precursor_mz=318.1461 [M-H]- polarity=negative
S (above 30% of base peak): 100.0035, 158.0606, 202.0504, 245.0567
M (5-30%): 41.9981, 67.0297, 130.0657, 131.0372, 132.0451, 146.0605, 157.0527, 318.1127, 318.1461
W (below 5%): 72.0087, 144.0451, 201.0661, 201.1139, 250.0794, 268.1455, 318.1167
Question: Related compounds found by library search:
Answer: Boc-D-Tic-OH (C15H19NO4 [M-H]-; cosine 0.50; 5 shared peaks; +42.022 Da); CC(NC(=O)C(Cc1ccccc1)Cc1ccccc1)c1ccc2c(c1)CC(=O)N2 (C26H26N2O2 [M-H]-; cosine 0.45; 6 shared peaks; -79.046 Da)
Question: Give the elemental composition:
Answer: C16H21N3O4
Question: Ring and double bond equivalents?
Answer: 8
Question: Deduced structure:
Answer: CC(C)N(C)C(=O)NC(Cc1c[nH]c2ccc(O)cc12)C(=O)O
Question: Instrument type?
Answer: Orbitrap ID-X
Question: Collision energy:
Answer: NCE 20/30/60 merged
